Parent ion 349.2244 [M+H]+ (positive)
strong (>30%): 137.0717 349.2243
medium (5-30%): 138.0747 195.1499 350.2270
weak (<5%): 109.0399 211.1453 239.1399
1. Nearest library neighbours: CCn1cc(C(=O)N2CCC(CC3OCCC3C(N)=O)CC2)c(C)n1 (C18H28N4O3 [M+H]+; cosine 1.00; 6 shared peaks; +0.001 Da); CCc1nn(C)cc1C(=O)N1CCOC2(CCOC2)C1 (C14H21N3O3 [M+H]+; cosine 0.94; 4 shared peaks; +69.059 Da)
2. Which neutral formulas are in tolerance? C18H28N4O3 (+2.8 ppm), C16H25FN8 (-4.3 ppm), C18H28F4N2 (-5.0 ppm), C13H28F4N4O2 (+6.6 ppm), C15H32N4O3S (-6.9 ppm); 21 CHNOPSFCl formulas within 10 ppm
3. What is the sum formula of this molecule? C18H28N4O3
4. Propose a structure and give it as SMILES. CCn1ncc(C(=O)N2CCC(CC3OCCC3C(N)=O)CC2)c1C
5. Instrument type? Bruker timsTOF Pro 2
6. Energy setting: 20 eV
7. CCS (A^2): 182.8
